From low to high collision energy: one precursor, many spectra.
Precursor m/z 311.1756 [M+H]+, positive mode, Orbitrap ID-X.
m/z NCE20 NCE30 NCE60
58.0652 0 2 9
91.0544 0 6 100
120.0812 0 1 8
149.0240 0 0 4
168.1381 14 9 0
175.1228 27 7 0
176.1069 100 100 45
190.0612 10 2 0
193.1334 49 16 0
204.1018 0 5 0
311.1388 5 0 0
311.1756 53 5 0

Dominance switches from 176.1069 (C11H14NO+) to 91.0544 (C7H7+) across the collision energy range.
Question: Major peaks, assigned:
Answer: 193.1334 C11H17N2O+, 176.1069 C11H14NO+, 175.1228 C11H15N2+, 91.0544 C7H7+
Question: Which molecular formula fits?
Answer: C19H22N2O2
Question: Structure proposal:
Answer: O=C(Cc1ccccc1)NCCCNC(=O)Cc1ccccc1
